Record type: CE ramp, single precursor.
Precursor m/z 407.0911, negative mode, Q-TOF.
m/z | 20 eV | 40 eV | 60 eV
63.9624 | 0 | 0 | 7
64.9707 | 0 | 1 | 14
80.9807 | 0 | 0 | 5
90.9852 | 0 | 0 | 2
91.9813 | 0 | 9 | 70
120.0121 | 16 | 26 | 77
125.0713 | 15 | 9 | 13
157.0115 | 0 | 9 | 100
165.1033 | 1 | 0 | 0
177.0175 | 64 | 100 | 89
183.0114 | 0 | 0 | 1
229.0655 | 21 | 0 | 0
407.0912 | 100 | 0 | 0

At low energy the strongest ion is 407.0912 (C19H20FN2O3S2-), but at high energy 157.0115 (C10H5S-) outgrows it.
Adduct	[M-H]-
Formula	C19H21FN2O3S2
Smiles	O=C(NC(CN1CCCS1(=O)=O)C1CC1)c1ccc(-c2ccccc2F)s1
